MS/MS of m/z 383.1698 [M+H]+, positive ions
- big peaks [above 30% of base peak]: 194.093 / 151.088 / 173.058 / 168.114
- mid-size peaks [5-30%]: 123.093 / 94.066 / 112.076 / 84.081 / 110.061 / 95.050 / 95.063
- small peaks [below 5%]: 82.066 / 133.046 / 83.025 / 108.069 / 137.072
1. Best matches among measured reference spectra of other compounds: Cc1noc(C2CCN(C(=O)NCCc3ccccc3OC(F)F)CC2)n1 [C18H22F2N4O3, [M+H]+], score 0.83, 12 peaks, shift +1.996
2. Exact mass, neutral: 382.1617
3. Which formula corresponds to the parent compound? C18H21F3N4O2
4. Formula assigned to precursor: C18H22F3N4O2+
5. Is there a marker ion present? 84.081 = tetrahydropyridinium (piperidine type)
6. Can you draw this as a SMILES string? Cc1noc(C2CCN(C(=O)NCc3ccc(C(F)(F)F)cc3C)CC2)n1
7. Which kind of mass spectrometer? Bruker timsTOF Pro 2
8. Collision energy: 40 eV
9. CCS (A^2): 184.8
